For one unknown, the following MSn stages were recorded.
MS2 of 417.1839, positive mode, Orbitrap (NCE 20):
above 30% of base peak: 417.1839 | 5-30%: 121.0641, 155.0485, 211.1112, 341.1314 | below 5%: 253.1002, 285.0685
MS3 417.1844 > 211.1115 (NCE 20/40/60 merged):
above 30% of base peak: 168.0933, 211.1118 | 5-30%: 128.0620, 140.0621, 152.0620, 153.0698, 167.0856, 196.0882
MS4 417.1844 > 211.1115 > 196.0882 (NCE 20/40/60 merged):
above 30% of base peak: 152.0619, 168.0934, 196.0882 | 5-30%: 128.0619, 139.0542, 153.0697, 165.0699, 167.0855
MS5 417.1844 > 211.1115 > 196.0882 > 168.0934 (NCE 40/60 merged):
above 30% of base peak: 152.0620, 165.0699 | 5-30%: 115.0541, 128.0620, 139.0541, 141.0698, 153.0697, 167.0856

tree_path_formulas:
C22H29N2O4S+ -(C7H14N2O3S)-> C15H15O+ -(CH3)-> C14H12O+ -(CO)-> C13H12+
{"adduct": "[M+H]+", "formula": "C22H28N2O4S", "smiles": "COCCOC(=O)C1=C(C)N=C2SC(C)C(=O)N2C1c1ccc(C(C)(C)C)cc1"}
